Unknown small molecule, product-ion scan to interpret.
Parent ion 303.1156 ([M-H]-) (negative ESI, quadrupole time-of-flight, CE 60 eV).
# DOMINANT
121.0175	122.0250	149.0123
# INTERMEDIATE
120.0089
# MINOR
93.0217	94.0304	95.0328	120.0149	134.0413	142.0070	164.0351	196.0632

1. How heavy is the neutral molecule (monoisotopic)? 304.1223
2. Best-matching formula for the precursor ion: C16H16FN2O3-
3. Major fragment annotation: 164.0351 C8H6NO3-
4. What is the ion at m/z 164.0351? C8H6NO3-
5. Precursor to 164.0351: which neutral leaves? C8H10FN
6. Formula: C16H17FN2O3
7. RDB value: 9
8. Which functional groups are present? amide, methoxy, aniline nitrogen, benzene ring, aryl fluoride
9. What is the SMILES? COc1ccc(NC(=O)CNc2ccccc2F)c(OC)c1
